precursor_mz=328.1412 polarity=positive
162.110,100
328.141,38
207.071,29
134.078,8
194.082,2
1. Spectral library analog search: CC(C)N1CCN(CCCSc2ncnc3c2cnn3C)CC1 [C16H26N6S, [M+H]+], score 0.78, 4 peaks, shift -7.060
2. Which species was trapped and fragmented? [M+H]+
3. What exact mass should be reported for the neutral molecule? 327.1329
4. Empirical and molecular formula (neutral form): C14H19F2N5S
5. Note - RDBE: 7
6. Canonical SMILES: n1(C)ncc2c(SCCCN3CCC(F)(F)CC3)ncnc21
7. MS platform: Bruker timsTOF Pro 2
8. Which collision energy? 20 eV
